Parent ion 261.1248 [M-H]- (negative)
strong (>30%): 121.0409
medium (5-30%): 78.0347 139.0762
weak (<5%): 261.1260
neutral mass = 262.1317
formula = C14H18N2O3
groups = carboxylic acid, amide, pyridine
smiles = O=C(NC1CCCCCC1C(=O)O)c1ccncc1
instrument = Bruker timsTOF Pro 2
collision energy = 40 eV
ccs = 163.3
